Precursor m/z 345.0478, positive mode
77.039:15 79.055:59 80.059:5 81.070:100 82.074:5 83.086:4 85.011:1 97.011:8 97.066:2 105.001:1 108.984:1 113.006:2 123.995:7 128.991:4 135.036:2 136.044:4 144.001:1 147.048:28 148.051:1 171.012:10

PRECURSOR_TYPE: [M+H]+. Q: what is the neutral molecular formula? C14H14ClFN2O3S. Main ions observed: 147.048 C6H11O2S+; 81.070 C6H9+; 77.039 C6H5+. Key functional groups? sulfone, benzene ring, aryl fluoride, aryl chloride. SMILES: O=S1(=O)CCCC(Cc2nc(-c3ccc(Cl)cc3F)no2)C1. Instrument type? Bruker timsTOF Pro 2. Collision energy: 60 eV. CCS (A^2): 171.4.
